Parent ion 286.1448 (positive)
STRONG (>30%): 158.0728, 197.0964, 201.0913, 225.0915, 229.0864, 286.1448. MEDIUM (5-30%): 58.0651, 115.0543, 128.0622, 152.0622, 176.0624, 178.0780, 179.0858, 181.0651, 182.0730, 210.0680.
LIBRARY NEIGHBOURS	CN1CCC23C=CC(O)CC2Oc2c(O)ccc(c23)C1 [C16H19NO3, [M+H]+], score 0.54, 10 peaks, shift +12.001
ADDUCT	[M+H]+
NEUTRAL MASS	285.1365
CANDIDATE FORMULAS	C11H25Cl2N3O (+0.2 ppm), C7H20FN7O2S (-2.8 ppm), C17H19NO3 (+3.6 ppm), C11H21F2NO5 (-4.4 ppm), C8H24N5O2PS (-4.6 ppm); 12 CHNOPSFCl formulas within 5 ppm
FORMULA	C17H19NO3
FRAGMENTS	229.0864 C14H13O3+; 225.0915 C15H13O2+; 201.0913 C13H13O2+; 197.0964 C14H13O+; 178.0780 C14H10+; 158.0728 C11H10O+; 115.0543 C9H7+; 58.0651 C3H8N+
SMILES	COc1ccc2c3c1OC1CC(=O)C=CC31CCN(C)C2
NAME	Galanthaminone
REPORTED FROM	Ungernia victoris, Leucojum aestivum, among others
INSTRUMENT	Orbitrap ID-X, MSn scans merged into one pseudo-MS2
COLLISION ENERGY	merged NCE 20/30/40/60
